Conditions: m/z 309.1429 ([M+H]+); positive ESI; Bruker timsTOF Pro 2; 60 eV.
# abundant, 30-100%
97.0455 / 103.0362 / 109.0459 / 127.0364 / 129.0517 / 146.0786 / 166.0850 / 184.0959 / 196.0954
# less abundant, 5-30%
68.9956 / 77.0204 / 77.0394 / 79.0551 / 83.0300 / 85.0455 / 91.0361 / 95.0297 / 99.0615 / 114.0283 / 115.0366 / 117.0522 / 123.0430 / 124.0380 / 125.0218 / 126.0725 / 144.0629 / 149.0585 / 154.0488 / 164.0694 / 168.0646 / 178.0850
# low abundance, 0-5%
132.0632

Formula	C13H19F3N2O3
Fragments	196.0954 C8H13F3NO+, 166.0850 C9H12NO2+, 109.0459 C4H7F2O+
Smiles	CC(=O)N1CC(C(=O)N2CCCC(O)(C(F)(F)F)CC2)C1
